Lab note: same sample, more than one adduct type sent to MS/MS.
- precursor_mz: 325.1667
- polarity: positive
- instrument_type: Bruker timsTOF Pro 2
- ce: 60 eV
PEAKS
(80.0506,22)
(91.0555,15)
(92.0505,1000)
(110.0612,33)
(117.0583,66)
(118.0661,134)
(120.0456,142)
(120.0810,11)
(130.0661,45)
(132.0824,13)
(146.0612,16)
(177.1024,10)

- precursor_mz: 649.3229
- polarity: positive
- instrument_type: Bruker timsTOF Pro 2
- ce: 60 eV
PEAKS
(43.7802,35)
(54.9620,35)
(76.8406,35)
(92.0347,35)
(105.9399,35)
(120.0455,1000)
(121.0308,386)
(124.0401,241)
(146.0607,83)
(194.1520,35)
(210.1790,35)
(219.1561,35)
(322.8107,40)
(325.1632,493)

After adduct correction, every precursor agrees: 324.1594 from 325.1667 as [M+H]+, 324.1578 from 649.3229 as [2M+H]+.
{"formula": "C18H20N4O2", "fragments": "from the [2M+H]+ precursor, 146.0607 C9H8NO+, 124.0401 C6H6NO2+, 120.0455 C7H6NO+", "smiles": "Cc1ncccc1C(=O)NCC1CC(=O)N(C)C1c1cccnc1"}
